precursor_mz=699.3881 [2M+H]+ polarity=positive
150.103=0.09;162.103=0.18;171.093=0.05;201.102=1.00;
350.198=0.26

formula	C20H23N5O
fragments	350.198 C20H24N5O+, 201.102 C12H13N2O+, 171.093 C11H11N2+, 162.103 C9H12N3+, 150.103 C8H12N3+
rdbe	12
groups	tertiary amine; nitrile; benzene ring; morpholine
smiles	N#Cc1cccc(C2CN(Cc3nnc(C4CC4)n3C3CC3)CCO2)c1
instrument	Bruker timsTOF Pro 2
collision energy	60 eV
ccs	249.7
